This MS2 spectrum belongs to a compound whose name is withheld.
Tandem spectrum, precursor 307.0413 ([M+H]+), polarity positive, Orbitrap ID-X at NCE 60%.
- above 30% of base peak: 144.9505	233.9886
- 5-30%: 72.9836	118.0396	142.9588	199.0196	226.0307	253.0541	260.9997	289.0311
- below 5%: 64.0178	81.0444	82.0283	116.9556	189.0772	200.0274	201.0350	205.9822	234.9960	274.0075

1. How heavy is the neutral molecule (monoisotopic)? 306.0342
2. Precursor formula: C13H12ClN4OS+
3. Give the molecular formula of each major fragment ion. 289.0311 C13H10ClN4S+, 253.0541 C13H9N4S+, 144.9505 C5H2ClOS+
4. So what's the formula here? C13H11ClN4OS
5. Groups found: amide, pyridine, thiophene, aryl chloride
6. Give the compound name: 5-CHLORO-N-{2-ETHYL-[1,2,4]TRIAZOLO[1,5-A]PYRIDIN-8-YL}THIOPHENE-2-CARBOXAMIDE
7. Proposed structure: CCc1nc2c(NC(=O)c3ccc(Cl)s3)cccn2n1
